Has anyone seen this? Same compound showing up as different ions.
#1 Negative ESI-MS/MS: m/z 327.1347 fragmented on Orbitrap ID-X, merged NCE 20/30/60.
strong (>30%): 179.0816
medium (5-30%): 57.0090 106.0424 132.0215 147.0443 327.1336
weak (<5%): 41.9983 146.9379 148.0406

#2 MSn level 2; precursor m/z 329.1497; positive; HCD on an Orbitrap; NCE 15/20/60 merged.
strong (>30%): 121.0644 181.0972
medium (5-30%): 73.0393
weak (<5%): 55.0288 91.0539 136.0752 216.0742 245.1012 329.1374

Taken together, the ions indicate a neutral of 328.1420 from 327.1347 as [M-H]-; 328.1424 from 329.1497 as [M+H]+.
From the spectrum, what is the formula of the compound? C18H20N2O4. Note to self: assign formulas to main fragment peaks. from the [M-H]- precursor, 179.0816 C9H11N2O2-; 147.0443 C9H7O2-; 132.0215 C8H4O2-; 106.0424 C7H6O-; 57.0090 CHN2O-. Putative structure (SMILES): COc1ccc(CC(=O)NNC(=O)Cc2ccc(OC)cc2)cc1. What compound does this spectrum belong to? 2-(4-methoxyphenyl)-N'-[(4-methoxyphenyl)acetyl]acetohydrazide.
